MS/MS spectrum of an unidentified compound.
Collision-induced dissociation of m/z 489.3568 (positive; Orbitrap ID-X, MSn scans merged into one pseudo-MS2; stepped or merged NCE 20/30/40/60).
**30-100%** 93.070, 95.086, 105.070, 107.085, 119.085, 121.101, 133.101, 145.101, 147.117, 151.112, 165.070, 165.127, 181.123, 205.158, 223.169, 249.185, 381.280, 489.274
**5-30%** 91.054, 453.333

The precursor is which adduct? [M+H-H2O]+
Main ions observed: 381.280 C26H37O2+, 223.169 C14H23O2+, 165.127 C11H17O+, 133.101 C10H13+, 121.101 C9H13+, 119.085 C9H11+, 107.085 C8H11+, 105.070 C8H9+
Formula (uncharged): C30H50O6
Compound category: Lipids and lipid-like molecules > Prenol lipids > Triterpenoids
Functional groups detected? ketone; alcohol; steroid-type tetracycle
Structure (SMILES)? CC1CC(C(O)C(C)(C)O)OC2CC3(C)C4(C)CCC5C(C)(C)C(=O)CCC5(C)C4CCC3(O)C12O
